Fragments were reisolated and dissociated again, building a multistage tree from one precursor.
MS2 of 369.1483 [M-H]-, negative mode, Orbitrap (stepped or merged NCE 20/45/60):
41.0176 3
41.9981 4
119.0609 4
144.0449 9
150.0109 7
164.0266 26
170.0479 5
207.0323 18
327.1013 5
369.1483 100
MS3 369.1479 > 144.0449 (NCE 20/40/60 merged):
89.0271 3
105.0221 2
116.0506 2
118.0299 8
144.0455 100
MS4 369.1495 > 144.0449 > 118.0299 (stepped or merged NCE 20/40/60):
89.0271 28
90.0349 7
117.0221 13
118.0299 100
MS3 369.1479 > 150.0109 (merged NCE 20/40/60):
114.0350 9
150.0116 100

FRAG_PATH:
C20H22ClN4O- -(C12H17N3O)-> C8H5ClN-
Q: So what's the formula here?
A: C20H23ClN4O
Q: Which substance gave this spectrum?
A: 2-(4-chloro-1H-indol-3-yl)-N-[2-(propan-2-yl)-4,5,6,7-tetrahydro-2H-indazol-7-yl]acetamide
Q: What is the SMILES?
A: CC(C)n1cc2c(n1)C(NC(=O)Cc1c[nH]c3cccc(Cl)c13)CCC2
